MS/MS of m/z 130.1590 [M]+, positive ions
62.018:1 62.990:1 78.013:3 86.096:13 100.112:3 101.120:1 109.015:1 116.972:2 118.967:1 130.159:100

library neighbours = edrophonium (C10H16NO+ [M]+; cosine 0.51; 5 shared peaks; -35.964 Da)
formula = C8H20N+
fragments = 100.112 C6H14N+, 86.096 C5H12N+
class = Organonitrogen compounds / Quaternary ammonium salts
np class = Fatty acids > Fatty acyls > Hydrocarbons
smiles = CC[N+](CC)(CC)CC
name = Tetraethylammonium
reported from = Allium sativum
instrument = Orbitrap ID-X
collision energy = NCE 20%
